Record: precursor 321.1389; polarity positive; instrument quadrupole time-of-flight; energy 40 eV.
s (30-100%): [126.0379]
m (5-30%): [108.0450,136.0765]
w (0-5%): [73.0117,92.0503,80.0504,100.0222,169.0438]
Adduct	[M+H]+
Formula	C15H20N4O2S
Smiles	CCOc1ncccc1CNC(=O)NC(C)c1nc(C)cs1
Name	1-[(2-ethoxypyridin-3-yl)methyl]-3-[1-(4-methyl-1,3-thiazol-2-yl)ethyl]urea
